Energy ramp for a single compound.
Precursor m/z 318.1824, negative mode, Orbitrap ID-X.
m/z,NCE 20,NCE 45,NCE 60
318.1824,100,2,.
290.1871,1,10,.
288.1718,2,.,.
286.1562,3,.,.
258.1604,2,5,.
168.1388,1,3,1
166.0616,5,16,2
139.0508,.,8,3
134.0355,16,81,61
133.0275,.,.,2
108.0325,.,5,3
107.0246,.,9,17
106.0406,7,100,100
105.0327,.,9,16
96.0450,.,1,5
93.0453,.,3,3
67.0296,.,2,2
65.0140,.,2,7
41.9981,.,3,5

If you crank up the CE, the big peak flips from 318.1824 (C17H24N3O3-) to 106.0406 (C5H4N3-).
- Adduct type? [M-H]-
- Assign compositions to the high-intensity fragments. 290.1871 C16H24N3O2-; 166.0616 C7H8N3O2-; 134.0355 C6H4N3O-; 107.0246 C5H3N2O-; 106.0406 C5H4N3-; 105.0327 C5H3N3-
- Which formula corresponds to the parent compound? C17H25N3O3
- Deduced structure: C1c2[nH]ncc2C(C(=O)OC)N1C(=O)CCC1CCCCCC1
